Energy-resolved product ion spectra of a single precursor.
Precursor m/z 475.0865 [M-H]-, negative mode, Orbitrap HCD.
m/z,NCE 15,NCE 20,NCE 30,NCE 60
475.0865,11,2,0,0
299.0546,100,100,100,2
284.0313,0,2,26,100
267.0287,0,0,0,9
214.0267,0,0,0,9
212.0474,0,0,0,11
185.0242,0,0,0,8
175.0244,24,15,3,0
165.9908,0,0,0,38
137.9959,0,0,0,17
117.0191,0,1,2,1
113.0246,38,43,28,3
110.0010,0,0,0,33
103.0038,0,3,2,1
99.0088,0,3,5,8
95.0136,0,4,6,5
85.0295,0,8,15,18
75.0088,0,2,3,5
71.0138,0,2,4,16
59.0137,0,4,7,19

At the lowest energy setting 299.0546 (C16H11O6-) is the base peak; at the highest, 284.0313 (C15H8O6-) is.
Major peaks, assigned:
299.0546 C16H11O6-, 284.0313 C15H8O6-, 175.0244 C6H7O6-, 137.9959 C6H2O4-, 113.0246 C5H5O3-, 110.0010 C5H2O3-, 85.0295 C4H5O2-, 71.0138 C3H3O2-
Proposed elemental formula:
C22H20O12
Proposed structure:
COc1c(OC2OC(C(=O)O)C(O)C(O)C2O)cc2oc(-c3ccccc3O)cc(=O)c2c1O
